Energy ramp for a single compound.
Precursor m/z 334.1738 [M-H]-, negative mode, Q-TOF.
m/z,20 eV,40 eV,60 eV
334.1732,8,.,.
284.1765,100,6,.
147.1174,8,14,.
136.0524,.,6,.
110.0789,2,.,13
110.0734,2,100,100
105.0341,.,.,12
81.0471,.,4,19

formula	C18H23F2N3O
smiles	CCC(C)C(C(=O)NCCc1nccn1C(F)F)c1ccccc1
